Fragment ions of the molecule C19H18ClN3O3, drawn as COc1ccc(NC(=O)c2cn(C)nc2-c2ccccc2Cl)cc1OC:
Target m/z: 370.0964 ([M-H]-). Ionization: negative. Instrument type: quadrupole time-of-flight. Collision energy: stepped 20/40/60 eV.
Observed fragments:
strong [over 30%] at m/z 340.0502, 355.0740, 297.0312, 296.0242.
medium [5 to 30%] at m/z 312.0559, 261.0543, 260.0470, 276.0778.
CCS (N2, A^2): 194.4
